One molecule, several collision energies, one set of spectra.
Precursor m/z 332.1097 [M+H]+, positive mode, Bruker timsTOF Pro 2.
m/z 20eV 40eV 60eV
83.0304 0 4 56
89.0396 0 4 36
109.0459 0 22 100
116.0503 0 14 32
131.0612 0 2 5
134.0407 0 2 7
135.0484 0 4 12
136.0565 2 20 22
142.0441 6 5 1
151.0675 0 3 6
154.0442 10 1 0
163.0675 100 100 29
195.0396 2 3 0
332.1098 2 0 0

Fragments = 109.0459 C7H6F+; 89.0396 C7H5+
Formula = C14H14FN7S
Smiles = c1c(C)ccc(F)c1-n1nnnc1CSc1nncn1C1CC1
Name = 5-{[(4-cyclopropyl-4H-1,2,4-triazol-3-yl)sulfanyl]methyl}-1-(2-fluoro-5-methylphenyl)-1H-1,2,3,4-tetrazole
